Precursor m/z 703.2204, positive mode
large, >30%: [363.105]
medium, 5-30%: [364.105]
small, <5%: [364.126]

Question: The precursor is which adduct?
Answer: [2M+Na]+
Question: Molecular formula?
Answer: C15H15F3N4O2
Question: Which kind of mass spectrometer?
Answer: Bruker timsTOF Pro 2
Question: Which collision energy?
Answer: 40 eV
Question: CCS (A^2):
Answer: 252.1
